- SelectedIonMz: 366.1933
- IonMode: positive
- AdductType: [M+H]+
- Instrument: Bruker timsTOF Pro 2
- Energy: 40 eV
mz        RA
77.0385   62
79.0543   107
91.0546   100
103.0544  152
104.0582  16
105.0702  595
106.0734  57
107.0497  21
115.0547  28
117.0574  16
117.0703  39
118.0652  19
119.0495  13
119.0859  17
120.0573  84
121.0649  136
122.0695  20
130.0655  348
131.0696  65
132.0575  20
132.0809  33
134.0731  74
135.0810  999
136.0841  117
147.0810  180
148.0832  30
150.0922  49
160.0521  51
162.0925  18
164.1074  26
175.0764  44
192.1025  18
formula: C20H23N5O2
smiles: N(CCc1ccc(OC)cc1)C(=O)Cn1nnc(Cc2ccc(C)cc2)n1
name: N-[2-(4-methoxyphenyl)ethyl]-2-{5-[(4-methylphenyl)methyl]-2H-1,2,3,4-tetrazol-2-yl}acetamide
